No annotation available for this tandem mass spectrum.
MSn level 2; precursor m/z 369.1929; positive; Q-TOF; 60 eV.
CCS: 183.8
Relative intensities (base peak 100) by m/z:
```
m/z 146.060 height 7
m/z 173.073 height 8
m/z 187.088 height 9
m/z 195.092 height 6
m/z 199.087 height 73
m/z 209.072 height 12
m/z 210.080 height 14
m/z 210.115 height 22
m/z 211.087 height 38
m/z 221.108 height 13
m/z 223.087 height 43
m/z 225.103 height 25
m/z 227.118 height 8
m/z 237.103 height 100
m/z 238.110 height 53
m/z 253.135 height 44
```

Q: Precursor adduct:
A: [M+H]+
Q: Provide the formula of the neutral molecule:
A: C20H24N4O3
Q: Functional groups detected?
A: amide; alcohol; methoxy; secondary amine; benzene ring; piperidine; pyrimidine
Q: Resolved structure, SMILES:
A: COc1ccccc1-c1ccnc(C2CCN(C(=O)C3(O)CNC3)CC2)n1
Q: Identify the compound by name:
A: 3-{4-[4-(2-methoxyphenyl)pyrimidin-2-yl]piperidine-1-carbonyl}azetidin-3-ol
